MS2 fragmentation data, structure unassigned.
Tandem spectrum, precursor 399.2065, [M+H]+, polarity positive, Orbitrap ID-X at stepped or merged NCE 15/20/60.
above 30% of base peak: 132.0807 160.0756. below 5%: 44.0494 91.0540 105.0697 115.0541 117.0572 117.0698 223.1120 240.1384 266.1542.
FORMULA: C26H26N2O2
SMILES: CC(NC(=O)C(Cc1ccccc1)Cc1ccccc1)c1ccc2c(c1)CC(=O)N2
